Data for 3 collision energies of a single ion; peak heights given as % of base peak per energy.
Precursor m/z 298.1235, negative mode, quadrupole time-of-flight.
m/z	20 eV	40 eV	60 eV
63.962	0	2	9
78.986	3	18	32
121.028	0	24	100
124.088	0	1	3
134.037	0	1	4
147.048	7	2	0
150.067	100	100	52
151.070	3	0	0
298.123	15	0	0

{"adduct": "[M-H]-", "fragments": "150.067 C7H8N3O-, 78.986 CH3O2S-", "formula": "C13H21N3O3S", "smiles": "CCCc1cc(NC(=O)CS(=O)(=O)C2CCCC2)n[nH]1", "name": "2-(cyclopentanesulfonyl)-N-(5-propyl-1H-pyrazol-3-yl)acetamide"}
